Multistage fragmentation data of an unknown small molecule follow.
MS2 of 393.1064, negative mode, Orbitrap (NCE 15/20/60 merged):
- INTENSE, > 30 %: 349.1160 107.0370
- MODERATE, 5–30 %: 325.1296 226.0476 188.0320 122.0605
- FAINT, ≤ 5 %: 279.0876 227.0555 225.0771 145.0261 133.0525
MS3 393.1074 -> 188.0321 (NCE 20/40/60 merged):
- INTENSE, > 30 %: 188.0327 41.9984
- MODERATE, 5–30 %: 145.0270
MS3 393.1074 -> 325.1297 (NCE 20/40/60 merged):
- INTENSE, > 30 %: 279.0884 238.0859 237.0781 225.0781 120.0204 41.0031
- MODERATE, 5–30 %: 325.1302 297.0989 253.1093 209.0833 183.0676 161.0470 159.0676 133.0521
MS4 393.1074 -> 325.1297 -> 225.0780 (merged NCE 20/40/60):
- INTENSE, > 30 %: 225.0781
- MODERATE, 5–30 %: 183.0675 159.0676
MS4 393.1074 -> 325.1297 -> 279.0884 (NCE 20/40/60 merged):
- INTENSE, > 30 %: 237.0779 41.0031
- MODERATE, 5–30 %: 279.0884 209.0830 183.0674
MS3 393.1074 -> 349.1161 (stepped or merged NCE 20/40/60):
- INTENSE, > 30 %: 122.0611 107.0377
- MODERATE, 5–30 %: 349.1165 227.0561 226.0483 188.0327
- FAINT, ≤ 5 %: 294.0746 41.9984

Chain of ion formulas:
C19H16F3N2O4- -(C8H12FNO4)-> C11H4F2N-
C19H16F3N2O4- -(CO2)-> C18H16F3N2O2-
Question: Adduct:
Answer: [M-H]-
Question: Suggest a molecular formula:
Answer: C19H17F3N2O4
Question: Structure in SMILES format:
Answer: COc1ccc(N2CC(CNC(=O)c3cccc(C(F)(F)F)c3)OC2=O)cc1
